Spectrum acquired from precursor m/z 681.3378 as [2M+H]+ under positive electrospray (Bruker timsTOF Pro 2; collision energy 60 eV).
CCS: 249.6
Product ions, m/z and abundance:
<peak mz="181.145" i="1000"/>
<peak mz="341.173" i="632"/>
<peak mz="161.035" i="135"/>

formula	C17H20N6O2
rdbe	11
smiles	c1(C2CCN(C(=O)c3cc(-c4ccco4)[nH]n3)CC2)nncn1CC
